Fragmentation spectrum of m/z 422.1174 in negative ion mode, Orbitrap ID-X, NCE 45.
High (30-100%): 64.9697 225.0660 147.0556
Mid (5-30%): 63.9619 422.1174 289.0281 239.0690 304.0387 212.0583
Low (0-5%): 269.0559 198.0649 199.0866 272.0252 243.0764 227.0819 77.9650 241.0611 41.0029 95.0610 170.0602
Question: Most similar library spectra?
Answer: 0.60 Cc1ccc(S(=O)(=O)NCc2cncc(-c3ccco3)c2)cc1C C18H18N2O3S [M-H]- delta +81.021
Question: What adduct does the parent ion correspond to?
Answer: [M-H]-
Question: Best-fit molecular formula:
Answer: C22H21N3O4S
Question: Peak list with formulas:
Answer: 304.0387 C13H10N3O4S-; 289.0281 C13H9N2O4S-; 225.0660 C13H9N2O2-; 64.9697 HO2S-; 63.9619 O2S-
Question: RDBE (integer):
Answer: 14
Question: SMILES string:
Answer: Cc1ccc(CNS(=O)(=O)c2ccc3c(c2)C(=O)N(C)c2ncccc2O3)cc1C
